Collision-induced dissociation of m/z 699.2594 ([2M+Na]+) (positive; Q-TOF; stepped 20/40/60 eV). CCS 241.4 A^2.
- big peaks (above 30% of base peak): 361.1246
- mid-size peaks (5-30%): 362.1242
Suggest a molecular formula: C16H17F3N4O
Peak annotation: 361.1246 C16H17F3N4NaO+
